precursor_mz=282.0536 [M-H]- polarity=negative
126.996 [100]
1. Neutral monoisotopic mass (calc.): 283.0611
2. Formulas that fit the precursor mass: C10H16F2NO2PS (+0.5 ppm), C13H14ClNO4 (-0.9 ppm), C6H13F4N3O3S (-1.8 ppm), C9H7F2N7O2 (-7.3 ppm), C10H13F3NO3P (+8.3 ppm); 36 CHNOPSFCl formulas within 10 ppm
3. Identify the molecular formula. C13H14ClNO4
4. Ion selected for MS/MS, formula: C13H13ClNO4-
5. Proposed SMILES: O=C(O)CN(C(=O)COc1ccccc1Cl)C1CC1
6. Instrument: Bruker timsTOF Pro 2
7. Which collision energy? stepped 20/40/60 eV
8. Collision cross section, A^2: 164.8
